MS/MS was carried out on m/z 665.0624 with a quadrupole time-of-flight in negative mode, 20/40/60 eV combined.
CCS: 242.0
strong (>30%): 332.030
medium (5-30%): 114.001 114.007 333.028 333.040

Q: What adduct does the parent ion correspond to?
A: [2M-H]-
Q: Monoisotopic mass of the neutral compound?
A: 333.0354
Q: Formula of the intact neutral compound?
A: C13H11N5O2S2
Q: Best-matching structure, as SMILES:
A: Nc1nnc(SCc2csc(-c3ccc4c(c3)OCO4)n2)[nH]1
Q: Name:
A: 5-({[2-(1,3-dioxaindan-5-yl)-1,3-thiazol-4-yl]methyl}sulfanyl)-4H-1,2,4-triazol-3-amine
